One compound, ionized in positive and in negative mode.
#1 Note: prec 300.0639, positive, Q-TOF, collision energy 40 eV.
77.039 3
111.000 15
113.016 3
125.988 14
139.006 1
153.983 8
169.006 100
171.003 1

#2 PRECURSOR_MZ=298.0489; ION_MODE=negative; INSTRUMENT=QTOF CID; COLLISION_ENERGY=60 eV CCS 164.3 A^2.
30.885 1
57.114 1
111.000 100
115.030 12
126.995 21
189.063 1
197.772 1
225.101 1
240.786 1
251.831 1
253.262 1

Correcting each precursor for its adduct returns 299.0566 from 300.0639 as [M+H]+; 299.0562 from 298.0489 as [M-H]-.
- Formula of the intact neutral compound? C13H14ClNO5
- Give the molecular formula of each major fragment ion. from the [M+H]+ precursor, 169.006 C8H6ClO2+, 153.983 C7H3ClO2+, 125.988 C6H3ClO+, 113.016 C6H6Cl+, 111.000 C6H4Cl+
- Proposed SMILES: C1COC(C(=O)O)CN1C(=O)c1cc(Cl)ccc1OC
- Library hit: 4-(5-chloro-2-methoxybenzoyl)morpholine-2-carboxylic acid
